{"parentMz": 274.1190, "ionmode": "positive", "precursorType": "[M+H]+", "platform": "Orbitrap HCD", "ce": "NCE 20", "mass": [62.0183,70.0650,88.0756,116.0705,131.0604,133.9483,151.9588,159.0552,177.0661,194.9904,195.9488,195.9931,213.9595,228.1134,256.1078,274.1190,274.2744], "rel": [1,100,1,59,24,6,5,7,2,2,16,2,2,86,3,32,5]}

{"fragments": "228.1134 C13H14N3O+; 159.0552 C9H7N2O+; 131.0604 C8H7N2+; 116.0705 C5H10NO2+; 70.0650 C4H8N+", "diagnostic_ions": "70.0650 = pyrrolinium (proline/pyrrolidine immonium)", "formula": "C14H15N3O3", "rdbe": "9", "smiles": "O=C(O)C1CCCN1C(=O)Cc1[nH]nc2ccccc12"}
